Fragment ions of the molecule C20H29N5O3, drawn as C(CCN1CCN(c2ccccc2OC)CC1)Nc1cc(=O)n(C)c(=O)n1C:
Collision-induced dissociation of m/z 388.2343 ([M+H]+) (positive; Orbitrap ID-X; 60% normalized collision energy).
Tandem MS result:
70.065 (60, C4H8N+), 82.065 (27, C5H8N+), 139.087 (16), 162.091 (23, C10H12NO+), 168.077 (16, C7H10N3O2+), 190.110 (100, C11H14N2O+), 196.108 (28, C9H14N3O2+), 205.134 (28, C12H17N2O+)
